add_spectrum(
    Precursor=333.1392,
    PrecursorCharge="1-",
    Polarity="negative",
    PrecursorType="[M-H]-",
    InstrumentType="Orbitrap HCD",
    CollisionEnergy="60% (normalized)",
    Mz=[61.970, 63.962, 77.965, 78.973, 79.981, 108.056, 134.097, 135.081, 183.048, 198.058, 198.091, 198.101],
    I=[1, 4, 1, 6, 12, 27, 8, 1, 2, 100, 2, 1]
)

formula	C16H22N4O2S
smiles	Cc1ccc(NCCNS(=O)(=O)c2cc(C)c(C)cc2C)nn1
